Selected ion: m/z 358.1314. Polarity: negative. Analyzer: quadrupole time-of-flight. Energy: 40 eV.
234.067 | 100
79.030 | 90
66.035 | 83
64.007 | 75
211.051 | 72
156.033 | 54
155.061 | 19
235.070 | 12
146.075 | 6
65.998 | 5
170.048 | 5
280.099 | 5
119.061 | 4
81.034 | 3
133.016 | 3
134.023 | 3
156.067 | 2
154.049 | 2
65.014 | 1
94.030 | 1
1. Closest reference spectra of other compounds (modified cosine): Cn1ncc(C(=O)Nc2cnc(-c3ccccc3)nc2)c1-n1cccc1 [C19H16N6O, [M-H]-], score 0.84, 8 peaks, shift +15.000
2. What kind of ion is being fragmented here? [M-H]-
3. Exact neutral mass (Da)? 359.1382
4. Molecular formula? C20H17N5O2
5. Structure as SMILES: c1cc(Oc2ccc(NC(=O)c3cnn(C)c3-n3cccc3)cc2)ccn1
